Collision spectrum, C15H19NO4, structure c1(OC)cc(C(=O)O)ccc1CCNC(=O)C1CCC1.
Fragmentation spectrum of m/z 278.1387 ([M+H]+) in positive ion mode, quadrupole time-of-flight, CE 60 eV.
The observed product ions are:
mz,intensity,formula
77.0385,100,C6H5+
103.0545,63,C8H7+
79.0541,48,C6H7+
91.0544,31,C7H7+
105.0704,27,C8H9+
118.0414,11,C8H6O+
90.0470,8,C7H6+
133.0658,7,C9H9O+
Ion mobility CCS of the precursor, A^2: 167.8
